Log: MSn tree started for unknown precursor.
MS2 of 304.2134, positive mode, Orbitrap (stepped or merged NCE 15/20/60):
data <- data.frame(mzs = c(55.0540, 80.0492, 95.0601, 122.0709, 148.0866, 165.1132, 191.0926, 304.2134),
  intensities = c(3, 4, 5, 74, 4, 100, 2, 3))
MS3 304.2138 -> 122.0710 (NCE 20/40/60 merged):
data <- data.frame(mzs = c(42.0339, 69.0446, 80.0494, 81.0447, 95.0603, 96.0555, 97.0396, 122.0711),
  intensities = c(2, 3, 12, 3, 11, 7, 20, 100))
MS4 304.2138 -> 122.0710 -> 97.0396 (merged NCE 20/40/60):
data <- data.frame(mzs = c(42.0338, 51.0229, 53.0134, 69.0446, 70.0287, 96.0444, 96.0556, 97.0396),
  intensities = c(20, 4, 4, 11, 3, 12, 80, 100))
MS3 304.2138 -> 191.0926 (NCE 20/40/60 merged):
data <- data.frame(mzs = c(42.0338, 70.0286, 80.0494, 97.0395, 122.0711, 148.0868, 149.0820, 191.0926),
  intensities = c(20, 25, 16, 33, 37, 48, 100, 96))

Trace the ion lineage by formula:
C16H26N5O+ -(C10H18N2O)-> C6H8N3+
C16H26N5O+ -(C7H15N)-> C9H11N4O+
- How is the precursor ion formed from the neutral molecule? [M+H]+
- Molecular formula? C16H25N5O
- Connectivity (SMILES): n1cccnc1N1CCN(C(=O)NC2CCC(C)(C)C2)CC1
